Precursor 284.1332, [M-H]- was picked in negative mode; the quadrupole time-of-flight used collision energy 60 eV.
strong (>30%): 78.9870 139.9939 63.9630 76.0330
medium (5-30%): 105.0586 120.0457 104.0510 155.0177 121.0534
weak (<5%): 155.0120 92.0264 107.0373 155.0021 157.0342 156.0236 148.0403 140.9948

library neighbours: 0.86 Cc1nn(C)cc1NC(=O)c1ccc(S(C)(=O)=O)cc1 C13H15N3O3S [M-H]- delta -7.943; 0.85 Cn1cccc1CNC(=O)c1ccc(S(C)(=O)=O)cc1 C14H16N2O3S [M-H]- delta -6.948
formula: C14H23NO3S
precursor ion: C14H22NO3S-
fragments: 155.0177 C7H7O2S-, 139.9939 C6H4O2S-, 105.0586 C7H7N-, 104.0510 C7H6N-, 78.9870 CH3O2S-, 76.0330 C6H4-, 63.9630 O2S-
smiles: CCC(C)C(C)(O)CNc1ccc(S(C)(=O)=O)cc1
name: 1-[(4-methanesulfonylphenyl)amino]-2,3-dimethylpentan-2-ol
